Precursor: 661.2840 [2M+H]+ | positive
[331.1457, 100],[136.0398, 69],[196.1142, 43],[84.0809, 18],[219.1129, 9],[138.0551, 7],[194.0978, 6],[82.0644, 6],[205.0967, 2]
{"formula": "C18H19FN2O3", "precursor_ion": "C36H39F2N4O6+", "fragments": "331.1457 C18H20FN2O3+, 219.1129 C12H15N2O2+, 138.0551 C7H8NO2+, 136.0398 C7H6NO2+, 84.0809 C5H10N+", "groups": "amide; benzene ring; pyridine; piperidine; aryl fluoride", "smiles": "Cc1cc(=O)[nH]cc1C(=O)N1CCC(Oc2ccccc2F)CC1", "instrument": "Bruker timsTOF Pro 2", "collision_energy": "60 eV", "ccs": "270.7"}
